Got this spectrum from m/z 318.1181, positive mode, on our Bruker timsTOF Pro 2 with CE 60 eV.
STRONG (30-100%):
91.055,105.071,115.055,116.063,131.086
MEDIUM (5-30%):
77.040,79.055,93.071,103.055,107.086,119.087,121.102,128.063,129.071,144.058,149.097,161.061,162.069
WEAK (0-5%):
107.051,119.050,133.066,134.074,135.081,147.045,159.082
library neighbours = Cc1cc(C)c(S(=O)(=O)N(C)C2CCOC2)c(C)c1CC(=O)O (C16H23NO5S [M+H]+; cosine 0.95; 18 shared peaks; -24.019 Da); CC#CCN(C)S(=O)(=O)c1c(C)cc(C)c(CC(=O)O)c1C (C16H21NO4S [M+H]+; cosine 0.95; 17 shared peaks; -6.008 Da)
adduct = [M+H]+
formula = C14H20FNO4S
smiles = Cc1cc(C)c(S(=O)(=O)N(C)CCF)c(C)c1CC(=O)O
